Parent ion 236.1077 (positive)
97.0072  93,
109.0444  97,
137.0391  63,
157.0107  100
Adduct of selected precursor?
[M+H-H2O]+
Chemical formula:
C13H16FNO3
Give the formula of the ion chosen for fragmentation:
C13H15FNO2+
Product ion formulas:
109.0444 C7H6F+, 97.0072 C8H+
Which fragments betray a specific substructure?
109.0444 = fluorobenzyl
Structure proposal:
Cc1cc(F)ccc1C(=O)NCC(C)(C)C(=O)O
Instrument:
Orbitrap ID-X
Collision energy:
NCE 60
